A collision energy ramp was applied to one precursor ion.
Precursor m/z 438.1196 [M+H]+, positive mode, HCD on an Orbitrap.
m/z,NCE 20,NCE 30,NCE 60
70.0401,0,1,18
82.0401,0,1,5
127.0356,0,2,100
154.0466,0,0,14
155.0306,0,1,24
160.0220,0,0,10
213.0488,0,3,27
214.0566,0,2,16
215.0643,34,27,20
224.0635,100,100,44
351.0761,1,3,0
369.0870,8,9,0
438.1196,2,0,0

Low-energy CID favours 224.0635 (C10H8F2N3O+), whereas high-energy CID favours 127.0356 (C7H5F2+).
formula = C22H17F2N5OS
name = Ravuconazole
smiles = CC(c1nc(-c2ccc(C#N)cc2)cs1)C(O)(Cn1cncn1)c1ccc(F)cc1F
